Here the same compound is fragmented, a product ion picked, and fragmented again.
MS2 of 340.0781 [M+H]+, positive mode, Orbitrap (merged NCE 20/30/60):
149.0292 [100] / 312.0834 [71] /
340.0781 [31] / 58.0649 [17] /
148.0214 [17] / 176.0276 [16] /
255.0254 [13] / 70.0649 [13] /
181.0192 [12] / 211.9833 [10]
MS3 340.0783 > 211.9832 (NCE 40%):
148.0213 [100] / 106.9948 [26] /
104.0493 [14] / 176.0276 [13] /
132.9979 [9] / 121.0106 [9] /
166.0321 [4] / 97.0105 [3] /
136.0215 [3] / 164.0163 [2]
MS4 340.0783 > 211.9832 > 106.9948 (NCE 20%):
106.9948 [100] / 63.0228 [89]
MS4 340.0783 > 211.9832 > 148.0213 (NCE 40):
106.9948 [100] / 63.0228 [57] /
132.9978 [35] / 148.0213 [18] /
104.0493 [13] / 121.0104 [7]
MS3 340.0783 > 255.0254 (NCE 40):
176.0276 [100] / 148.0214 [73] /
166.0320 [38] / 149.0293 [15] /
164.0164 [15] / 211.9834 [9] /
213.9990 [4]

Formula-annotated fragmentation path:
C14H18N3O3S2+ -(C6H12N2O)-> C8H6NO2S2+ -(O2S)-> C8H6NS+
C14H18N3O3S2+ -(C4H7NO)-> C10H11N2O2S2+
{"formula": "C14H17N3O3S2", "smiles": "CCC1C(=O)NCCN1S(=O)(=O)c1ccc2nc(C)sc2c1"}
